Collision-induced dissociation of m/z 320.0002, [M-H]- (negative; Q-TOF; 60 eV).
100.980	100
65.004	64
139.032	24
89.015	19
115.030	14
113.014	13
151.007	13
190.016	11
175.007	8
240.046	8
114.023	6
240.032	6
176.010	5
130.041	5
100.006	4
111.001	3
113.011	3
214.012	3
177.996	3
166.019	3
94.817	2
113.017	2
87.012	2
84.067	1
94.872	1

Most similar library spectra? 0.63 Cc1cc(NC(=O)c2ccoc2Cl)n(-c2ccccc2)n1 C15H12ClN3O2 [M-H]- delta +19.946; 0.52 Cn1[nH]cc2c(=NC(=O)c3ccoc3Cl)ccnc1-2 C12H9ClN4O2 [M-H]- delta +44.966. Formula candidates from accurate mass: C14H9Cl2N3O2 (+0.9 ppm), C10H9F6NS2 (-1.8 ppm), C8H9ClF4N3O2P (+5.5 ppm), C7H11ClF2N3O5P (-5.7 ppm); 80 CHNOPSFCl formulas within 10 ppm. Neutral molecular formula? C14H9Cl2N3O2. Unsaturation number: 11. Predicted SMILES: O=C(Nc1ccnn1-c1ccc(Cl)cc1)c1ccoc1Cl.
